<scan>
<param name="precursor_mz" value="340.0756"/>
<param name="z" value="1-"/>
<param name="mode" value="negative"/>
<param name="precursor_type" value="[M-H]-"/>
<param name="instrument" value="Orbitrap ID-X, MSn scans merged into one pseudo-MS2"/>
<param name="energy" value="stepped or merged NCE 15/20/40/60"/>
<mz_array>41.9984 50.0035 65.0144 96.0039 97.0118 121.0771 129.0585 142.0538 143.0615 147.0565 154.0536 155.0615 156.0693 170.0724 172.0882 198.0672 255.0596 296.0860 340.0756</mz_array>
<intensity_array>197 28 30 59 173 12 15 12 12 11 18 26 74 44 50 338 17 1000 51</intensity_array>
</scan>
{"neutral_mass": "341.0834", "precursor_ion": "C17H14N3O3S-", "fragments": "296.0860 C16H14N3OS-, 198.0672 C11H8N3O-, 41.9984 CNO-", "neutral_losses": "CO2 (carbon dioxide) to 296.0860", "diagnostic_ions": "41.9984 = cyanate", "formula": "C17H15N3O3S", "rdbe": "12", "groups": "carboxylic acid; amide; benzene ring; thiophene; pyrazole", "smiles": "O=C(Cc1cccs1)NCc1cccc(-n2ccc(C(=O)O)n2)c1"}
